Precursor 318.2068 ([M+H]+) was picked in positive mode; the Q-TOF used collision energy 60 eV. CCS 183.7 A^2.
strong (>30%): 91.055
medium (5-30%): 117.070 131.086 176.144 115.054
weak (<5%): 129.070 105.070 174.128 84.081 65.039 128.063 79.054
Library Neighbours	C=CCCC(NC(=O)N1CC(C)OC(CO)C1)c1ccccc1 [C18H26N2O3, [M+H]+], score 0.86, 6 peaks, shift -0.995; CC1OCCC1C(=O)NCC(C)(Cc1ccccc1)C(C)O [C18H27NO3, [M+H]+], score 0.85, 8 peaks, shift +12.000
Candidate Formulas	C19H27NO3 (+1.4 ppm), C16H28FNO4 (-2.2 ppm), C14H28ClN5O (+4.1 ppm), C17H26F3NO (+9.1 ppm); 13 CHNOPSFCl formulas within 10 ppm
Formula	C19H27NO3
Fragments	131.086 C10H11+; 117.070 C9H9+; 91.055 C7H7+
Groups	carboxylic acid, amide, benzene ring, piperidine
Smiles	CC(C)(CCC(=O)O)C(=O)N1CCC(Cc2ccccc2)CC1
Name	5-(4-benzylpiperidin-1-yl)-4,4-dimethyl-5-oxopentanoic acid
